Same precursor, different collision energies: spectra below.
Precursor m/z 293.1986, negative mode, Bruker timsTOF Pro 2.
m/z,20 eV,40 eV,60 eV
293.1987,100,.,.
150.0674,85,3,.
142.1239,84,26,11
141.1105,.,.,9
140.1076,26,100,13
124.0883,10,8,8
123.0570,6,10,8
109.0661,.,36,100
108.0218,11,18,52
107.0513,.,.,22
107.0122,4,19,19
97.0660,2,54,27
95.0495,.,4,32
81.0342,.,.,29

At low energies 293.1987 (C15H25N4O2-) dominates the spectrum; 109.0661 (C7H9O-) does so at high energies.
Adduct: [M-H]-
Fragments: 150.0674 C7H8N3O-; 142.1239 C8H16NO-; 140.1076 C8H14NO-; 109.0661 C7H9O-; 108.0218 C4H2N3O-; 107.0513 C7H7O-; 97.0660 C6H9O-; 95.0495 C6H7O-
Formula: C15H26N4O2
Smiles: CCCn1cc(NC(=O)N(C)CC2CCCCC2O)cn1
